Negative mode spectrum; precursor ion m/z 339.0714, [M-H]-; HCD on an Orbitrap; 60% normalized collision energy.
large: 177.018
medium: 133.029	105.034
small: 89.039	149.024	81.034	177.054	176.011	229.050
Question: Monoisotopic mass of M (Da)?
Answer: 340.0794
Question: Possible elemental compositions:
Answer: C20H12N4S (+1.2 ppm), C16H17FO5S (+1.8 ppm), C15H16O9 (-2.2 ppm), C18H19Cl2FO (-3.0 ppm), C8H12F3N8O2P (+4.1 ppm); 51 CHNOPSFCl formulas within 5 ppm
Question: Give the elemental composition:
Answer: C15H16O9
Question: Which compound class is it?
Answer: Coumarins and derivatives
Question: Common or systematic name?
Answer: Cichoriin
Question: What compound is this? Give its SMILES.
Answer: O=c1ccc2cc(O)c(OC3OC(CO)C(O)C(O)C3O)cc2o1
